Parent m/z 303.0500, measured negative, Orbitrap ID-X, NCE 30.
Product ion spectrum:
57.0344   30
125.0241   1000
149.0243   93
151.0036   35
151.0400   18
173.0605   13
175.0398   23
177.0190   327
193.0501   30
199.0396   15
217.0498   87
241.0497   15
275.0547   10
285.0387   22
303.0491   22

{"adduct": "[M-H]-", "neutral_mass": "304.0583", "precursor_ion": "C15H11O7-", "fragments": "217.0498 C12H9O4-, 177.0190 C9H5O4-, 151.0036 C7H3O4-, 149.0243 C8H5O3-, 125.0241 C6H5O3-", "formula": "C15H12O7", "rdbe": "10", "class": "Flavonoids / Flavans", "np_class": "Shikimates and Phenylpropanoids; Flavonoids", "groups": "ketone; phenol; alcohol; benzene ring", "smiles": "O=C1c2c(O)cc(O)cc2OC(c2c(O)cccc2O)C1O", "main_family": "Lamiaceae"}
